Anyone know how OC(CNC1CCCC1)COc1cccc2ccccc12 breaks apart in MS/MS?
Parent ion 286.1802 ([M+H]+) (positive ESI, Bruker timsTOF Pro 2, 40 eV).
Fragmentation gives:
74.0602 (483), 84.0809 (250), 129.0700 (389), 145.0651 (253), 155.0861 (999), 157.0653 (497), 165.0705 (375), 183.0809 (462)
Collision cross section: 168.4
